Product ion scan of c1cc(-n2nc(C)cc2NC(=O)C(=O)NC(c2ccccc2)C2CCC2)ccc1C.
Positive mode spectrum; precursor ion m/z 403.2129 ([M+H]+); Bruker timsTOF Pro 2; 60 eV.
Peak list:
<peaks>
(91.0542 0.359)
(145.0764 0.496)
(147.0921 0.404)
(158.0481 0.242)
(173.0715 0.380)
(174.0669 0.258)
(199.0744 0.257)
(214.0979 1.000)
</peaks>
